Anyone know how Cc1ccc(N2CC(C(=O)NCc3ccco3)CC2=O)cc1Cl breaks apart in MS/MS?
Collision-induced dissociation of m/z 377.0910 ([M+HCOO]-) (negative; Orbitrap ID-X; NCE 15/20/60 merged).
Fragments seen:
41.9980;5 CNO-
44.9976;27
95.0132;3 C5H3O2-
97.0163;3
98.0241;7 C4H4NO2-
150.0552;6
178.0500;100
331.0846;16 C17H16ClN2O3-
